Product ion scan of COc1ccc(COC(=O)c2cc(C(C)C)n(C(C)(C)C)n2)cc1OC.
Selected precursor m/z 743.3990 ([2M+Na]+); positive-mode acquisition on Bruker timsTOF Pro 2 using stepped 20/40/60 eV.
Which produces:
abundant, > 30 %: m/z 151.0760; 383.1953
less abundant, 5–30 %: m/z 327.1322; 743.4008
low abundance, ≤ 5 %: m/z 247.1423; 283.1416; 339.2045
Collision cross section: 277.0
